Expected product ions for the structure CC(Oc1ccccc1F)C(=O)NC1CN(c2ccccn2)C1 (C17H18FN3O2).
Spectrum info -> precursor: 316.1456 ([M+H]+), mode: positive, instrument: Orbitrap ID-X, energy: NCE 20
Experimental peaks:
above 30% of base peak: 316.145
5-30%: 132.068	133.076	205.121
below 5%: 176.081	176.118
